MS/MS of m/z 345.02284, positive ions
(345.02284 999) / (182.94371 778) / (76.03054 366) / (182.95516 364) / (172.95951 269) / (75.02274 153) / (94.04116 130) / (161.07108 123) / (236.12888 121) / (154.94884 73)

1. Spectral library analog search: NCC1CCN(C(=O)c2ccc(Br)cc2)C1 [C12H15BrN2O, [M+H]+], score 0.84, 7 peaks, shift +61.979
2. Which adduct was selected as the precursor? [M+H]+
3. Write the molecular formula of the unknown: C16H13BrN2O2
4. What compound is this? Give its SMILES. CN1C(=O)Cc2cc(NC(=O)c3cccc(Br)c3)ccc21
5. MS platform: Orbitrap ID-X, MSn scans merged into one pseudo-MS2
6. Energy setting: NCE 20/30/40/60 merged
